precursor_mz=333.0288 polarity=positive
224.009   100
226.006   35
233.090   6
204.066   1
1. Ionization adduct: [M+H]+
2. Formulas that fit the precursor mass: C12H16Cl2F2O2S (-0.3 ppm), C14H14Cl2O5 (-0.9 ppm), C10H12ClF3N2O3S (+1.8 ppm); 114 CHNOPSFCl formulas within 10 ppm
3. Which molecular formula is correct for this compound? C10H12ClF3N2O3S
4. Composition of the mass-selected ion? C10H13ClF3N2O3S+
5. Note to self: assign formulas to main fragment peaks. 224.009 C8H6ClF3NO+
6. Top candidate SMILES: CN(C)S(=O)(=O)Nc1ccc(OCC(F)(F)F)c(Cl)c1
7. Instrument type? Bruker timsTOF Pro 2
8. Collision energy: 20 eV
9. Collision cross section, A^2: 169.4
